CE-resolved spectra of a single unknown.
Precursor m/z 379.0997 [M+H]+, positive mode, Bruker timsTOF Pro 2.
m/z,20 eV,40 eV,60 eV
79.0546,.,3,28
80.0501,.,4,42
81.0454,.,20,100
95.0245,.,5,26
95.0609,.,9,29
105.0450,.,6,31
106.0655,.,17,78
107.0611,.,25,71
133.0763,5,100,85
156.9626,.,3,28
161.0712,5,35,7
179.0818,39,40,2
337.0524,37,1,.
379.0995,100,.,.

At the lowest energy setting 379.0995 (C17H20ClN4O2S+) is the base peak; at the highest, 81.0454 (C4H5N2+) is.
Fragments	337.0524 C14H14ClN4O2S+; 156.9626 C5H2ClN2S+; 133.0763 C8H9N2+; 107.0611 C6H7N2+; 106.0655 C7H8N+; 105.0450 C6H5N2+; 95.0609 C5H7N2+; 95.0245 C4H3N2O+
Formula	C17H19ClN4O2S
Smiles	n1(C(C)C)nccc1C1OCCCC1c1nc(-c2ccsc2Cl)no1
